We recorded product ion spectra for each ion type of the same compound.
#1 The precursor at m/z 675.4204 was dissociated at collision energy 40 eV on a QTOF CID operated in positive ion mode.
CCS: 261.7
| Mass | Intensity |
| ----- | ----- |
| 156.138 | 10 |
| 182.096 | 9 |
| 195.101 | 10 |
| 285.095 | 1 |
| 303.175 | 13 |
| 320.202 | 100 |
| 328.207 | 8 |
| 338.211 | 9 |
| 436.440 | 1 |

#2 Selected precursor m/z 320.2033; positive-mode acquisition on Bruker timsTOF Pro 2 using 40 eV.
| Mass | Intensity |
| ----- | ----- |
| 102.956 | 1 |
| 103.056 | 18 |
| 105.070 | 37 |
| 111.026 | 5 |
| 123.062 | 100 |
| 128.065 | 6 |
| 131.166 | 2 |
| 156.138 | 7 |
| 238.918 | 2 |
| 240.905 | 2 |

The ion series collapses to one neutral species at 337.2066 from 675.4204 as [2M+H]+; 337.2066 from 320.2033 as [M+H-H2O]+.
Deduce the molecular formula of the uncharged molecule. C19H28FNO3
Peak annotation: from the [2M+H]+ precursor, 320.202 C19H27FNO2+, 195.101 C11H15O3+, 156.138 C9H18NO+
Compound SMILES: O=C(CC(C)c1ccc(F)cc1)NCC(C)(C)C1(O)CCOCC1
